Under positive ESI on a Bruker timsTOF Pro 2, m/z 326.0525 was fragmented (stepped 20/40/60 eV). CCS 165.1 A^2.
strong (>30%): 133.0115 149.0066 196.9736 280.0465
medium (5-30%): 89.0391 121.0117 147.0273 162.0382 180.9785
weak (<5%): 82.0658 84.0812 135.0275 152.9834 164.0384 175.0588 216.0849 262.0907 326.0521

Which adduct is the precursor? [M+H]+. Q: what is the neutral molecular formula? C14H15NO4S2. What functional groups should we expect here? carboxylic acid, sulfonamide, benzene ring, thiophene. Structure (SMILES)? CC1(C)CN(S(=O)(=O)c2csc3ccccc23)C1C(=O)O.
